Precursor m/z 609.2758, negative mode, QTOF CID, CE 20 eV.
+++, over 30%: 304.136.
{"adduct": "[2M-H]-", "formula": "C17H20FNO3", "precursor_ion": "C34H39F2N2O6-"}
